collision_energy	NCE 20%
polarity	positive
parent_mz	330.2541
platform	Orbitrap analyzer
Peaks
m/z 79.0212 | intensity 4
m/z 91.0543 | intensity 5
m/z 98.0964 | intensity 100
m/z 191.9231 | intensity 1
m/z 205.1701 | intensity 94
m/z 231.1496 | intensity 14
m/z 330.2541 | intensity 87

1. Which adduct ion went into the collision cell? [M+H]+
2. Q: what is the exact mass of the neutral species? 329.2467
3. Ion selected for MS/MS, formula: C20H32N3O+
4. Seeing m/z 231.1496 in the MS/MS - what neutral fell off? C6H13N
5. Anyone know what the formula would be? C20H31N3O
6. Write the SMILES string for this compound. N(C(=O)N(Cc1ccccc1)CC1CCNCC1)C1CCCCC1
